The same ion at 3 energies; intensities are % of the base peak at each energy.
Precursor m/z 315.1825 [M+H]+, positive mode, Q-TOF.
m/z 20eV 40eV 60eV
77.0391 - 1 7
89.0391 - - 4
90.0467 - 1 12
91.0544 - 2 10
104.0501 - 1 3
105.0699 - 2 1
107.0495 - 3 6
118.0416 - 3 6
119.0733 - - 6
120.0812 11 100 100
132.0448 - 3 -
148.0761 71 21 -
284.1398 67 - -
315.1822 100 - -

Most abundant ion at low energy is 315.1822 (C17H23N4O2+); at high energy it is 120.0812 (C8H10N+).
FORMULA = C17H22N4O2
SMILES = CNC(=O)c1ccc(CNc2nnc(CC3CCCC3)o2)cc1
